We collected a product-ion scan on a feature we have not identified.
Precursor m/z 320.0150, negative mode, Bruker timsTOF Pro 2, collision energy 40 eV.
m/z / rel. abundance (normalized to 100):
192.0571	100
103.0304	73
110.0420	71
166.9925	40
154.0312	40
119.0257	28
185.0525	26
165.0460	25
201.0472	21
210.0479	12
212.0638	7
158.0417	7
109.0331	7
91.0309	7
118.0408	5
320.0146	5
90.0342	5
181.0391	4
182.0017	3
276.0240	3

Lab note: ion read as [M-H]-, so M = 320.0150 + 1.0073 = 321.0223 Da.
With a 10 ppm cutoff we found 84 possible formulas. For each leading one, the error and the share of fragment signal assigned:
C13H8FN3O4S +1.0 ppm, 100%
C9H13ClN5O2PS +2.1 ppm, 99%
C10H9F2N3O5S -2.6 ppm, 100%
Product-ion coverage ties C13H8FN3O4S with C10H9F2N3O5S; formula assigned as C13H8FN3O4S (+1.0 ppm, RDBE 11).
Can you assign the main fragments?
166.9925 C6H3N2O2S-, loss of C7H4FNO2
154.0312 C7H5FNO2-, loss of C6H2N2O2S
110.0420 C6H5FN-, loss of C7H2N2O4S
109.0331 C6H4FN-, loss of C7H3N2O4S
103.0304 C6H3N2-, loss of C7H4FNO4S
90.0342 C6H4N-, loss of C7H3FN2O4S
Identified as N#Cc1cncc(S(=O)(=O)Nc2cc(C(=O)O)ccc2F)c1 (molecular formula C13H8FN3O4S).
